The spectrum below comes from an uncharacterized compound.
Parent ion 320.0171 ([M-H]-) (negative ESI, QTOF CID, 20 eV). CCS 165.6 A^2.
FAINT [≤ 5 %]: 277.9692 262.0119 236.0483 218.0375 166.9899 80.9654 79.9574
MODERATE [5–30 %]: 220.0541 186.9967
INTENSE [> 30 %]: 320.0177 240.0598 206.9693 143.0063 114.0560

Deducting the [M-H]- adduct from the precursor gives 320.0171 + 1.0073 = 321.0244 Da.
formula_candidates=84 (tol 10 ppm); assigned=C12H13ClFNO4S; error=+1.8 ppm; rdbe=6
Main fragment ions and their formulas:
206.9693 C7H5ClFO2S-, loss of C5H7NO2
143.0063 C7H5ClF-, loss of C5H7NO4S
114.0560 C5H8NO2-, loss of C7H4ClFO2S
79.9574 O3S-, loss of C12H12ClFNO
In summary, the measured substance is C=CCN(CC(=O)O)S(=O)(=O)Cc1cc(Cl)ccc1F, of composition C12H13ClFNO4S.
